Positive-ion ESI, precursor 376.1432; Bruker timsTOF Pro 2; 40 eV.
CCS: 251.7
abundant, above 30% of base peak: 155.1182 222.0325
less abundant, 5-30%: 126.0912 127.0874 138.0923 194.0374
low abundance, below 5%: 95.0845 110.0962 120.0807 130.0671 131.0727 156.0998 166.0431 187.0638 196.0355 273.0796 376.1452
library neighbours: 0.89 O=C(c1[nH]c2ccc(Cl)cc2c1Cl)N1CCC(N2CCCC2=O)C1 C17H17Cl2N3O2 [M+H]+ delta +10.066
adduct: [M+H]+
formula: C19H22ClN3O3
fragments: 222.0325 C11H9ClNO2+, 194.0374 C10H9ClNO+, 166.0431 C9H9ClN+, 155.1182 C8H15N2O+, 138.0923 C8H12NO+, 127.0874 C6H11N2O+, 126.0912 C7H12NO+, 110.0962 C7H12N+
smiles: O=C(C1CCN(c2cccc(Cl)c2)C1=O)N1CCC(N2CCCC2=O)C1
